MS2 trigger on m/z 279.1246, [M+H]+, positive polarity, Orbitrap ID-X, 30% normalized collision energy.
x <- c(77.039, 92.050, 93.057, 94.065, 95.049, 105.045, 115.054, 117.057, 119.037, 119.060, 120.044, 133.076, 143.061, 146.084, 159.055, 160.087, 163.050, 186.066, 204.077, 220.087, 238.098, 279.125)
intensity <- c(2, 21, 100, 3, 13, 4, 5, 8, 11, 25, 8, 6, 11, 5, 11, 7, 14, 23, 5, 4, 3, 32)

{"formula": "C16H14N4O", "smiles": "N(=Nc1ccccc1)C1C(=O)N(c2ccccc2)N=C1C"}
